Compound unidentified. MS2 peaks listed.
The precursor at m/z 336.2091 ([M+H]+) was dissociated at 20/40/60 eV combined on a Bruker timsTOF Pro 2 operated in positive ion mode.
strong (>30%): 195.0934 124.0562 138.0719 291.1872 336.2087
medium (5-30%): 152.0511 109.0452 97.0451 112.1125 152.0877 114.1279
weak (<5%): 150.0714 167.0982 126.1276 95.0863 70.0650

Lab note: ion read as [M+H]+, so M = 336.2091 - 1.0073 = 335.2018 Da.
Entry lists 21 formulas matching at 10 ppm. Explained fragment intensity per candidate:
C18H26FN3O2 +2.7 ppm, 99%
C11H23F2N9O +7.3 ppm, 68%
C13H29N5O3S +8.1 ppm, 61%
Of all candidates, C18H26FN3O2 explains the product ions best (+2.7 ppm, RDBE 7).
Fragment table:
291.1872 C17H24FN2O+, loss of formamide (or NH3 + CO) (CH3NO)
195.0934 C10H12FN2O+, loss of C8H15NO
152.0511 C8H7FNO+, loss of C10H20N2O
138.0719 C8H9FN+, loss of C10H18N2O2
124.0562 C7H7FN+, loss of C11H20N2O2
109.0452 C7H6F+, loss of C11H21N3O2; fluorobenzyl
97.0451 C6H6F+, loss of C12H21N3O2
For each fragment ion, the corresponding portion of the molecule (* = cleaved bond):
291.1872 *C(c1cccc(F)c1)N(C)CC(=O)N1C(C)CCCC1C
195.0934 *CN(C)C(C(N)=O)c1cccc(F)c1
152.0511 *C(C(N)=O)c1cccc(F)c1
138.0719 *C(c1cccc(F)c1)N(*)C
The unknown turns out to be 2-{[2-(2,6-dimethylpiperidin-1-yl)-2-oxoethyl](methyl)amino}-2-(3-fluorophenyl)acetamide; its formula is C18H26FN3O2 and its SMILES is CC1CCCC(C)N1C(=O)CN(C)C(C(N)=O)c1cccc(F)c1.
